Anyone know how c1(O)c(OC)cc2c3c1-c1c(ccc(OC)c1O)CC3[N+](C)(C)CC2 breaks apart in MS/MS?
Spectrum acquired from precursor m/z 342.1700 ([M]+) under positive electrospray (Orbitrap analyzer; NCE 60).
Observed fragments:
- Large: 58.065 [C3H8N+]
- Medium: 191.085 207.080 [C15H11O+] 219.080 [C16H11O+] 222.067 [C15H10O2+] 237.091 [C16H13O2+] 265.086 [C17H13O3+] 282.089 [C17H14O4+]
